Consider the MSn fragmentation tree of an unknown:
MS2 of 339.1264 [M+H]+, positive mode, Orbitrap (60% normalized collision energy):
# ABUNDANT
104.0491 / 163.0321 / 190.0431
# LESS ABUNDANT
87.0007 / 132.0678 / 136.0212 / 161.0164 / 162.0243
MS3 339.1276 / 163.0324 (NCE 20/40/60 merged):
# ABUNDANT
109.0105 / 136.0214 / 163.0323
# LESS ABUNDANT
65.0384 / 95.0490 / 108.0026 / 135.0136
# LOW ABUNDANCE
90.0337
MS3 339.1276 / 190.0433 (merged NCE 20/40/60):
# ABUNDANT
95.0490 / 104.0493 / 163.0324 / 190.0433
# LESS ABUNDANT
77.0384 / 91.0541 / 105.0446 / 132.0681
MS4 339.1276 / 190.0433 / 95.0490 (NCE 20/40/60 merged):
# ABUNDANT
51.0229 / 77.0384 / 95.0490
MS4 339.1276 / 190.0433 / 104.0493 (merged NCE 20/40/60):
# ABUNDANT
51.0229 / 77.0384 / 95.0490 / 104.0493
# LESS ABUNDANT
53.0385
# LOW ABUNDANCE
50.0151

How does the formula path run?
C18H19N4OS+, minus C9H11NO gives C9H8N3S+, minus C2H2N2S gives C7H6N+
- Composition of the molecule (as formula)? C18H18N4OS
- Give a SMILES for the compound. Cc1ccc(NC(=O)CSc2ncn(-c3ccccc3)n2)c(C)c1
